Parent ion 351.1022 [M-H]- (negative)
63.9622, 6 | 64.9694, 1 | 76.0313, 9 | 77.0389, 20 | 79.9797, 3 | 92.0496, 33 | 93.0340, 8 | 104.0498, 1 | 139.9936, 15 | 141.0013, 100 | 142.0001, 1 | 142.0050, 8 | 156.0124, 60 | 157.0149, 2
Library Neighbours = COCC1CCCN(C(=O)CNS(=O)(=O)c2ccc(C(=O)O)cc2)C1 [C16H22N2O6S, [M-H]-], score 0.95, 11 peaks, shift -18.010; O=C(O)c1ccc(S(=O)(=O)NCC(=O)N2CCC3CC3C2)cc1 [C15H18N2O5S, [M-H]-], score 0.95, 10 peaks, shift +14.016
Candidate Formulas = C11H19Cl2FN8 (+0.3 ppm), C16H20N2O5S (+0.5 ppm), C13H24ClF3O3S (+2.3 ppm), C17H13FN6O2 (+3.1 ppm), C9H23ClFN4O5P (+4.6 ppm); 103 CHNOPSFCl formulas within 10 ppm
Formula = C16H20N2O5S
Fragments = 156.0124 C6H6NO2S-; 141.0013 C6H5O2S-; 139.9936 C6H4O2S-; 92.0496 C6H6N-; 77.0389 C6H5-
Smiles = O=C(O)c1ccc(S(=O)(=O)NCC(=O)N2CC3CCCC3C2)cc1
Instrument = Bruker timsTOF Pro 2
Collision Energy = 60 eV
Ccs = 254.5
